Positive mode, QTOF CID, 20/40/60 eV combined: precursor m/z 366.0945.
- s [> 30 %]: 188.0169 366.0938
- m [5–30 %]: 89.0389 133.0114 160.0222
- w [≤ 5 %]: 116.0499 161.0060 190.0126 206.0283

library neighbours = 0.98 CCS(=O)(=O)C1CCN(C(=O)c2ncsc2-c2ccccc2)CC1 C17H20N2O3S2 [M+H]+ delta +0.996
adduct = [M+H]+
candidate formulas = C16H19N3O3S2 (+1.2 ppm), C17H12FN7S (+3.6 ppm), C10H13F2N7O6 (-6.3 ppm), C9H19F3N5O3PS (-7.1 ppm), C15H18F3NO4S (-10.0 ppm); 121 CHNOPSFCl formulas within 10 ppm
formula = C16H19N3O3S2
groups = amide, sulfonamide, benzene ring, piperazine, thiazole
name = (2S)-1-methanesulfonyl-2-methyl-4-(5-phenyl-1,3-thiazole-4-carbonyl)piperazine
smiles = CC1CN(C(=O)c2ncsc2-c2ccccc2)CCN1S(C)(=O)=O
